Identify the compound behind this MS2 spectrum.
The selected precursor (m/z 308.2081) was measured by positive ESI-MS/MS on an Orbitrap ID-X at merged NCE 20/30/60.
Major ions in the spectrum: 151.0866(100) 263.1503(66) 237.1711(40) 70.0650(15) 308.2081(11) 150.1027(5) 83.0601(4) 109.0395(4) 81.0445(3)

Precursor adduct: [M+H]+
Exact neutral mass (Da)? 307.2008
Precursor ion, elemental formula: C15H26N5O2+
Which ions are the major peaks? 263.1503 C13H19N4O2+, 237.1711 C12H21N4O+, 151.0866 C8H11N2O+, 150.1027 C8H12N3+, 70.0650 C4H8N+
Peak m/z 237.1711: C12H21N4O+
What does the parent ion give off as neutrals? C2H7N (dimethylamine or ethylamine) to 263.1503
Which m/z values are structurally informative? 70.0650 = pyrrolinium (proline/pyrrolidine immonium)
Composition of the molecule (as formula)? C15H25N5O2
Total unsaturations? 6
What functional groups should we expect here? amide, urea, pyrrolidine, pyrazole
Structure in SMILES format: CCNC(=O)N1CCC(NC(=O)c2cc(C(C)C)nn2C)C1
